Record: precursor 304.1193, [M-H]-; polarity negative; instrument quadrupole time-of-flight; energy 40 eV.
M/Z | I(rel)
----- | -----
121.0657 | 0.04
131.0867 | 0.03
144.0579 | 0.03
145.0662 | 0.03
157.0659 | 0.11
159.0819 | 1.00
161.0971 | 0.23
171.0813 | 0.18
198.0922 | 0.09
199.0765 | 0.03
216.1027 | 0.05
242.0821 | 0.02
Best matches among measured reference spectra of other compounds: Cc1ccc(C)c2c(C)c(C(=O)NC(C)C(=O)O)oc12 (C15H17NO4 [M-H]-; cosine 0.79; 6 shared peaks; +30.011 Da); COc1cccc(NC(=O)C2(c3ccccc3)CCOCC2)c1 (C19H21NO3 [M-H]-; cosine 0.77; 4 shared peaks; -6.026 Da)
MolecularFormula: C16H19NO5
Structure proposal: Cc1ccc(C)c2c(C)c(C(=O)NC(C(=O)O)C(C)O)oc12
